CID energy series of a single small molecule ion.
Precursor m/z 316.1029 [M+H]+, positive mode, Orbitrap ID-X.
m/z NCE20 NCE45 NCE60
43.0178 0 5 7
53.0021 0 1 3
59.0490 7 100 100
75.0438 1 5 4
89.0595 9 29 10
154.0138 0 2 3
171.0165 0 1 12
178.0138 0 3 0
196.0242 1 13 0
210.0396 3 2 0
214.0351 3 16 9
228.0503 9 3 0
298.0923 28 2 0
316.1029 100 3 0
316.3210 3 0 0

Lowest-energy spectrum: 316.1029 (C13H18NO8+) on top. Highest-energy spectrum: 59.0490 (C3H7O+) on top.
What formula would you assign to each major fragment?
298.0923 C13H16NO7+, 214.0351 C8H8NO6+, 196.0242 C8H6NO5+, 89.0595 C4H9O2+, 59.0490 C3H7O+
So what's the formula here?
C13H17NO8
Deduced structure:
COC(=O)c1c(OC)c(=O)c(C(=O)O)cn1CC(OC)OC
